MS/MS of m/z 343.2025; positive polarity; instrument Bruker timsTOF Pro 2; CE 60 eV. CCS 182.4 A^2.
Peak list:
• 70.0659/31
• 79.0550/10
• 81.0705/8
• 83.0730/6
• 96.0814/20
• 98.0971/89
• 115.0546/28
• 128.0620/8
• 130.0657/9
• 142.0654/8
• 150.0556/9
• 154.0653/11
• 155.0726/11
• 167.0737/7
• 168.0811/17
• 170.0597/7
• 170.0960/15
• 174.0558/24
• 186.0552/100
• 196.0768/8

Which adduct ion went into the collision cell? [M+H]+. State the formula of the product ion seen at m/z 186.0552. C11H8NO2+. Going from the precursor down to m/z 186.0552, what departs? C9H19NO. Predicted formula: C20H26N2O3. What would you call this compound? 3-{1-[(oxan-3-yl)methyl]piperidin-4-yl}-1H-indole-5-carboxylic acid. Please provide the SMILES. O=C(O)c1ccc2[nH]cc(C3CCN(CC4CCCOC4)CC3)c2c1.
